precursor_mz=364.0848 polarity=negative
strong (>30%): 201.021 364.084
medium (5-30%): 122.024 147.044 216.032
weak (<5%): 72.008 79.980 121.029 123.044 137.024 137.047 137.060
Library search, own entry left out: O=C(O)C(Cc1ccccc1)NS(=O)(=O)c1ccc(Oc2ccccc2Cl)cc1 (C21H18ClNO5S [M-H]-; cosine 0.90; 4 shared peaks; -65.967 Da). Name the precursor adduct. [M-H]-. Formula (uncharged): C17H19NO6S. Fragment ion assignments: 216.032 C8H10NO4S-, 201.021 C8H9O4S-, 147.044 C9H7O2-, 137.060 C8H9O2-, 79.980 H2NO2S-. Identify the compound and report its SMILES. COc1ccc(OC)c(S(=O)(=O)NC(Cc2ccccc2)C(=O)O)c1. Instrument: Orbitrap ID-X. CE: merged NCE 20/30/60.
